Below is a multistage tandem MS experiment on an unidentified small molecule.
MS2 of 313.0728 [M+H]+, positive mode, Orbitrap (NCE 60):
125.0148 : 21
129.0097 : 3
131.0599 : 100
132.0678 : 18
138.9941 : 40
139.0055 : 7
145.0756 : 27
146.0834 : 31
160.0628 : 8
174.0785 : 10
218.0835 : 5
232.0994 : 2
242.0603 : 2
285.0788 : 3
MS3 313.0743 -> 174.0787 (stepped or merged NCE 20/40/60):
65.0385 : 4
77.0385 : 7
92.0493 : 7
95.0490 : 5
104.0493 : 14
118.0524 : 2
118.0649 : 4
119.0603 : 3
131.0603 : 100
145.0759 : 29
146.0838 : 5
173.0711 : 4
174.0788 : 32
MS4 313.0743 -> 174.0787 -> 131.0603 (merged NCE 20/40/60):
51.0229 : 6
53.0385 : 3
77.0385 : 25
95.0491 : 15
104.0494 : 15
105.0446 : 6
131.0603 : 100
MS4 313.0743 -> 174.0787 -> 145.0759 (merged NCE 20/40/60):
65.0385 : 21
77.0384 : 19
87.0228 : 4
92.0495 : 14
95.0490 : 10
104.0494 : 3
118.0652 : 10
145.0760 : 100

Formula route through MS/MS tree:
C17H14ClN2O2+ -(C7H4ClO)-> C10H10N2O+ -(C2H3O)-> C8H7N2+
C17H14ClN2O2+ -(C7H4ClO)-> C10H10N2O+ -(CHO)-> C9H9N2+
{"formula": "C17H13ClN2O2", "smiles": "Cc1nc2ccccc2n(CC(=O)c2ccc(Cl)cc2)c1=O"}
